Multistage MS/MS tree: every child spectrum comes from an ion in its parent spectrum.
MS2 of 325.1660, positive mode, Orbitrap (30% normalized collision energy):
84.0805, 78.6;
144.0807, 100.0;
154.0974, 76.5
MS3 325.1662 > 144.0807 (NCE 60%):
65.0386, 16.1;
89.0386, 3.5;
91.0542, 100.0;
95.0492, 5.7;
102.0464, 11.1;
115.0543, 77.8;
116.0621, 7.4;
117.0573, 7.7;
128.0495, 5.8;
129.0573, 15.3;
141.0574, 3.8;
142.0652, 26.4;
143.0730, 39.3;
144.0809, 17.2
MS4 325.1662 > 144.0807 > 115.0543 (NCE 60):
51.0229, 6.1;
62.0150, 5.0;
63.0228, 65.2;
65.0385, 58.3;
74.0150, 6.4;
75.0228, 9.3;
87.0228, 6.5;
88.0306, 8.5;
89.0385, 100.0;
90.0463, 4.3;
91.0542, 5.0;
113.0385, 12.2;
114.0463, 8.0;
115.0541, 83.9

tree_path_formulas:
C18H21N4O2+ -(C8H11N3O2)-> C10H10N+ -(CH3N)-> C9H7+
Adduct	[M+H]+
Formula	C18H20N4O2
Smiles	Cc1cccc2c(CC(=O)N3CCCCC3c3ncon3)c[nH]c12
